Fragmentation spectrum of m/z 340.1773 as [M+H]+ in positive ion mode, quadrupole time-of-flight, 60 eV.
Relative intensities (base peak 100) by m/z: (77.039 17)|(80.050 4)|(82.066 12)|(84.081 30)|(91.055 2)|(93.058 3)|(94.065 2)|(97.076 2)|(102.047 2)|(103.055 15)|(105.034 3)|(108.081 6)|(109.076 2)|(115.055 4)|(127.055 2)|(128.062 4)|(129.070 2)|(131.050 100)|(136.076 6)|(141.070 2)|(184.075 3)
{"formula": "C18H21N5O2", "groups": "amide, secondary amine, benzene ring, piperidine, furan", "smiles": "Cc1c(C(=O)NCc2cc3ccccc3o2)nnn1C1CCNCC1", "name": "N-[(1-benzofuran-2-yl)methyl]-5-methyl-1-(piperidin-4-yl)-1H-1,2,3-triazole-4-carboxamide"}
